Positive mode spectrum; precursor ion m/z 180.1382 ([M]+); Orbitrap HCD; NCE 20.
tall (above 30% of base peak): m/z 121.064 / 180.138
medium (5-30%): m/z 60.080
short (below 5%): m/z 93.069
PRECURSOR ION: C11H18NO+
FRAGMENTS: 121.064 C8H9O+; 60.080 C3H10N+
FORMULA: C11H18NO+
GROUPS: phenol; quaternary ammonium; benzene ring
SMILES: C[N+](C)(C)CCc1ccc(O)cc1
NAME: Candicine
